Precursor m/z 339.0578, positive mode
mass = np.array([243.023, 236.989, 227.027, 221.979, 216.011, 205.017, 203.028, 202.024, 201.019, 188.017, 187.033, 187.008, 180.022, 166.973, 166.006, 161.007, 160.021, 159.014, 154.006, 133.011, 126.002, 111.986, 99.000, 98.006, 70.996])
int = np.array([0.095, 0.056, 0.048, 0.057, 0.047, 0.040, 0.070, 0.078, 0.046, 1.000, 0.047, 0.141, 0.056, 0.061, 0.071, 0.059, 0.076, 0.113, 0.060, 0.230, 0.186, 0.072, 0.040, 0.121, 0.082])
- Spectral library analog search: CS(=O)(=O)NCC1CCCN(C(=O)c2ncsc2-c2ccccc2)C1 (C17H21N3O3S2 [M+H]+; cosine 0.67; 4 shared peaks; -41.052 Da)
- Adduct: [M+H]+
- Neutral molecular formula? C15H15ClN2O3S
- Structure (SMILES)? COCc1ncsc1C(=O)N1CC(C)Oc2c(Cl)cccc21
- MS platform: Bruker timsTOF Pro 2
- CE: 60 eV
